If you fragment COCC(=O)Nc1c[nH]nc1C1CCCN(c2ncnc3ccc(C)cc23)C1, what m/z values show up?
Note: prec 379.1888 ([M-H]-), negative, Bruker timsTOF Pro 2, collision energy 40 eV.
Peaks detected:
m/z (Th) = 158.073 208.109 131.062 220.109 379.189 108.020 136.088
rel_int = 100 57 11 11 4 3 2
